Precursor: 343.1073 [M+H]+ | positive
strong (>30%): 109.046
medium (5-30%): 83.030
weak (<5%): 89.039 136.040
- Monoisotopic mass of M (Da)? 342.0991
- Molecular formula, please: C16H14F4N2O2
- Assigned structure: Cc1cc(=O)c(C(=O)N(Cc2ccc(F)cc2)CC(F)(F)F)c[nH]1
- Instrument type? Bruker timsTOF Pro 2
- CE: 60 eV
- CCS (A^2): 172.9
